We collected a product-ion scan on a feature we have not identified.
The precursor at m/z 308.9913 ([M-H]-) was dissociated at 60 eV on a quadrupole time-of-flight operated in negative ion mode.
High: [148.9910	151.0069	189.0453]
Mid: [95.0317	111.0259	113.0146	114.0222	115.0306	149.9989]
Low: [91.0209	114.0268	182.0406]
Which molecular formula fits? C13H8ClFN2O2S. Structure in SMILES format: N#Cc1cc(NS(=O)(=O)c2ccccc2F)ccc1Cl. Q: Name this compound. N-(4-chloro-3-cyanophenyl)-2-fluorobenzene-1-sulfonamide.
